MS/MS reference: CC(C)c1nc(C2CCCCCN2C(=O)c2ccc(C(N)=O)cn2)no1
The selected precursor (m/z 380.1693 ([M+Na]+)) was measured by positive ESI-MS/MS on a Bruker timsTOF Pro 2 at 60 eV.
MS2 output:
BIG PEAKS (above 30% of base peak):
78.0334 [C5H4N+] 121.0403 [C6H5N2O+]
MID-SIZE PEAKS (5-30%):
121.0511 128.0596 160.1124
SMALL PEAKS (below 5%):
128.0632 139.0513
CCS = 197.8
